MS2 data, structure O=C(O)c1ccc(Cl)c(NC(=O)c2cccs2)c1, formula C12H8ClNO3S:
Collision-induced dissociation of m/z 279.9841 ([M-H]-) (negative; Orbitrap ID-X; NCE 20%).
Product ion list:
(126.0111, 3) | (195.9797, 8) | (200.0167, 100) | (235.9935, 43) | (244.0065, 23) | (279.9833, 52)
